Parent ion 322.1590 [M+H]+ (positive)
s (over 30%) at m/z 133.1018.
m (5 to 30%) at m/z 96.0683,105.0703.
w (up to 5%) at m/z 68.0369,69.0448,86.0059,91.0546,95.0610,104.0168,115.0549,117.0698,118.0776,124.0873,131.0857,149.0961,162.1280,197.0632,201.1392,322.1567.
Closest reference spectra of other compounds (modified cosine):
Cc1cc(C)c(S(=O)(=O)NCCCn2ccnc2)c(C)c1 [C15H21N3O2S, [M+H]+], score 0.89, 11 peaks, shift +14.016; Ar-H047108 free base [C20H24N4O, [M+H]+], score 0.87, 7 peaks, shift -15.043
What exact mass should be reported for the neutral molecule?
321.1511
What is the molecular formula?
C16H23N3O2S
Enter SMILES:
Cc1cc(C)c(C)c(S(=O)(=O)NCCCn2ccnc2)c1C
Instrument:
Bruker timsTOF Pro 2
Energy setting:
40 eV
Collision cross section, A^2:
176.8
